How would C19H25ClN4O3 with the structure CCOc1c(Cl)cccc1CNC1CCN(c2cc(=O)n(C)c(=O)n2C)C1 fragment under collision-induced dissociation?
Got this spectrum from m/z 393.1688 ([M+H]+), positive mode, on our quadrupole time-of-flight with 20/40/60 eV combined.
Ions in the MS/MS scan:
[77.0395:11] C6H5+;[125.0158:13] C7H6Cl+;[141.0106:100] C7H6ClO+;[151.0870:7];[168.0771:10] C7H10N3O2+;[169.0419:66] C9H10ClO+;[208.1086:20] C10H14N3O2+;[393.1695:92] C19H26ClN4O3+
Ion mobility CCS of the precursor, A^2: 186.5
